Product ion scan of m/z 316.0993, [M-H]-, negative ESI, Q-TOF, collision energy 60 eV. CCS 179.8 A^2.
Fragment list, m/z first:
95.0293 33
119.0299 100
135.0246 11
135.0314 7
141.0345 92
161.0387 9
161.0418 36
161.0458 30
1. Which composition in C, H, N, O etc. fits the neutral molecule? C17H16FNO4
2. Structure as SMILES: c1cc(F)ccc1-c1ccc(C(=O)N2CCC(C)(C(=O)O)C2)o1
